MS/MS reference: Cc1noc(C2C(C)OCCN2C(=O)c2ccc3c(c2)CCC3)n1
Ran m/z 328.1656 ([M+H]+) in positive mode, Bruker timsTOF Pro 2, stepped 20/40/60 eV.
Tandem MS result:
```text
[91.0545,9] C7H7+;
[115.0546,20] C9H7+;
[117.0702,25] C9H9+;
[145.0651,100] C10H9O+
```
